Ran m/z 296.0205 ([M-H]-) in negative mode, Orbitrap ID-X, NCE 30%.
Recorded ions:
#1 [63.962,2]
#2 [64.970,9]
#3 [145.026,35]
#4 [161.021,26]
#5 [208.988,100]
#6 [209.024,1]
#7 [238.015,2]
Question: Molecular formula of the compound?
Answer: C10H10F3NO4S
Question: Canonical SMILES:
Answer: CN(CC(=O)O)S(=O)(=O)c1ccc(C(F)(F)F)cc1
